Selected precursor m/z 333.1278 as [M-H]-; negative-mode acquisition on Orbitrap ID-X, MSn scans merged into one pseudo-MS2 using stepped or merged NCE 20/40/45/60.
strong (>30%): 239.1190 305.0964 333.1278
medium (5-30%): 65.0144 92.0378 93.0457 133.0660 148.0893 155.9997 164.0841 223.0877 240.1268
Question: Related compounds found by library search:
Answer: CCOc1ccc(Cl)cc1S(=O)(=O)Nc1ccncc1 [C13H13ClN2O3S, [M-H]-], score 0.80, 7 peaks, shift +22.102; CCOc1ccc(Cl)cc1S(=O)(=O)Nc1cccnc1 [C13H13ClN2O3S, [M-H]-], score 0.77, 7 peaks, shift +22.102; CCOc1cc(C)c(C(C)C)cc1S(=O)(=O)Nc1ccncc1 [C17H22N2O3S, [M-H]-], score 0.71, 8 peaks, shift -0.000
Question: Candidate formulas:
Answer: C17H22N2O3S (-0.1 ppm), C17H20ClFN4 (-2.9 ppm), C11H23N6O2PS (+3.0 ppm), C19H23ClO3 (+4.5 ppm); 31 CHNOPSFCl formulas within 5 ppm
Question: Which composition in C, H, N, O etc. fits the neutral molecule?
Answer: C17H22N2O3S
Question: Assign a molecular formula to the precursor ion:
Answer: C17H21N2O3S-
Question: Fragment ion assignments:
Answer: 305.0964 C15H17N2O3S-, 93.0457 C5H5N2-, 92.0378 C5H4N2-
Question: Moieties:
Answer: sulfonamide, benzene ring, pyridine
Question: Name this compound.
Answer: 5-tert-Butyl-2-ethoxy-N-pyridin-4-yl-benzenesulfonamide
Question: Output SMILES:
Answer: CCOc1ccc(C(C)(C)C)cc1S(=O)(=O)Nc1ccncc1
